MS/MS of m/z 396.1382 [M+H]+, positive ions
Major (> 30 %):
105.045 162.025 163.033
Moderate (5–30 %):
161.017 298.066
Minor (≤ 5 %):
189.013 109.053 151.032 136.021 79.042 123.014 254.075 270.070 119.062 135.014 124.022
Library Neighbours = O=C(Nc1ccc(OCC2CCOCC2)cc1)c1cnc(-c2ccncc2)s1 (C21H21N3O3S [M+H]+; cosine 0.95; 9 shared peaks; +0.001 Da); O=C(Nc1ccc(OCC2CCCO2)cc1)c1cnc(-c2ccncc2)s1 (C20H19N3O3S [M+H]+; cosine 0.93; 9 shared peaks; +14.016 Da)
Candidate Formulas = C21H21N3O3S (+1.4 ppm), C18H25ClF3NOS (+3.0 ppm), C15H23F2N3O5S (-4.4 ppm); 138 CHNOPSFCl formulas within 10 ppm
Formula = C21H21N3O3S
Precursor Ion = C21H22N3O3S+
Smiles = O=C(Nc1ccc(OC2CCCCC2O)cc1)c1cnc(-c2ccncc2)s1
Name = N-{4-[(2-hydroxycyclohexyl)oxy]phenyl}-2-(pyridin-4-yl)-1,3-thiazole-5-carboxamide
Instrument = Bruker timsTOF Pro 2
Collision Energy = 60 eV
Ccs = 207.5
